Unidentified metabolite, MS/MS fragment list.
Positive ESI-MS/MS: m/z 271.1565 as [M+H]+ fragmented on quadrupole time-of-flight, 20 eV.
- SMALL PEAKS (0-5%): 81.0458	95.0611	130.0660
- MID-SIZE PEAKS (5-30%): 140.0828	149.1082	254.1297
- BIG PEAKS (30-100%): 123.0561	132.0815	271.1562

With [M+H]+ as the ion type, we get M = 271.1565 - 1.0073 = 270.1492.
At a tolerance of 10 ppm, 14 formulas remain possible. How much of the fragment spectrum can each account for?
C12H19FN4O2 +0.1 ppm, 84%
C13H23N2O2P -1.8 ppm, 79%
C14H23ClN2O -2.5 ppm, 53%
C15H18N4O +4.3 ppm, 98%
C12H22N4OS -8.2 ppm, 84%
Looks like C15H18N4O is the answer: fragments fit, +4.3 ppm, RDBE 9.
Fragment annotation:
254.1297 C15H16N3O+, loss of ammonia (H3N)
149.1082 C9H13N2+, loss of C6H6N2O
140.0828 C6H10N3O+, loss of C9H9N
132.0815 C9H10N+, loss of C6H9N3O
123.0561 C6H7N2O+, loss of C9H12N2
81.0458 C4H5N2+, loss of C11H14N2O
Our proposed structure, NC1CN(C(=O)CCc2ncc[nH]2)Cc2ccccc21, matches the formula C15H18N4O.
